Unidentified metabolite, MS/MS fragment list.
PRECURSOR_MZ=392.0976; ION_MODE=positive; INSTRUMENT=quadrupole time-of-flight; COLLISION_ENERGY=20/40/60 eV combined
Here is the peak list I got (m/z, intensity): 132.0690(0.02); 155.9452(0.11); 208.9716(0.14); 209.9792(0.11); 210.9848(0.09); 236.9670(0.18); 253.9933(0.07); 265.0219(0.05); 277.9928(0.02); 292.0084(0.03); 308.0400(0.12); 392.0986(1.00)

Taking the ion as [M+H]+, the neutral mass is 392.0976 - 1.0073 = 391.0903 Da.
Allowing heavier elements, C18H22BrN3O2 fits at +2.0 ppm (RDBE 9).
Main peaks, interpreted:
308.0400 C13H15BrN3O+, loss of C5H8O
253.9933 C9H9BrN3O+, loss of C9H14O
236.9670 C9H6BrN2O+, loss of C9H17NO
209.9792 C8H7BrN2+, loss of C10H16NO2
208.9716 C8H6BrN2+, loss of C10H17NO2
For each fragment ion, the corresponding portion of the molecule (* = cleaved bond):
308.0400 *C(NC(=O)c1c(C)nc2ccc(Br)cn12)C(*)(C)C
253.9933 *NC(=O)c1c(C)nc2ccc(Br)cn12
236.9670 *C(=O)c1c(C)nc2ccc(Br)cn12
209.9792 *c1c(C)nc2ccc(Br)cn12
Answer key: 6-bromo-N-{8,8-dimethyl-2-oxabicyclo[4.2.0]octan-7-yl}-2-methylimidazo[1,2-a]pyridine-3-carboxamide (C18H22BrN3O2); SMILES Cc1nc2ccc(Br)cn2c1C(=O)NC1C2CCCOC2C1(C)C
